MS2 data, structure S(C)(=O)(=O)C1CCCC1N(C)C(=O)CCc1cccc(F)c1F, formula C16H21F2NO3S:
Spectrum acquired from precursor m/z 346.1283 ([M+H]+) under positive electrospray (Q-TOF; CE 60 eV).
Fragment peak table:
LOW (up to 5%) at m/z 95.0297 83.0735 119.0288.
MID (5 to 30%) at m/z 91.0548 115.0356 70.0659 139.0356 75.0233 129.0450 81.0010.
HIGH (over 30%) at m/z 98.0970 141.0513 101.0389 178.0902 127.0360 121.0453.
